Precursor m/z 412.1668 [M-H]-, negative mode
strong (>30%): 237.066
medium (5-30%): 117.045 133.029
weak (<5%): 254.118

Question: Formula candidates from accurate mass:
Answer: C25H23N3O3 (+0.3 ppm), C15H29FN3O7P (+3.3 ppm), C16H30Cl2FN5O2 (-4.8 ppm); 60 CHNOPSFCl formulas within 5 ppm
Question: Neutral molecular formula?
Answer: C25H23N3O3
Question: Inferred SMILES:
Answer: CCc1cccc(C)c1NC(=O)COc1ccccc1C(=O)Nc1ccc(C#N)cc1
Question: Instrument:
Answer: Orbitrap ID-X
Question: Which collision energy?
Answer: 30% (normalized)
